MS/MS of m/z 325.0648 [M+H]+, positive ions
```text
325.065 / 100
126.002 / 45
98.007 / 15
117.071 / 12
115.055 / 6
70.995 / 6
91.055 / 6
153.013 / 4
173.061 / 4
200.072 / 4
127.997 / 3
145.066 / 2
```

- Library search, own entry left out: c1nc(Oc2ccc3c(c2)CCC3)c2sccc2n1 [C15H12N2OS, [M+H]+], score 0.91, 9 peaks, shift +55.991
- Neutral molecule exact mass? 324.0569
- Give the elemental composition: C17H12N2O3S
- Give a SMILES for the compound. CCc1cc(=O)oc2cc(Oc3ncnc4ccsc34)ccc12
- Instrument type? Bruker timsTOF Pro 2
- Energy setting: stepped 20/40/60 eV
- CCS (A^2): 182.0
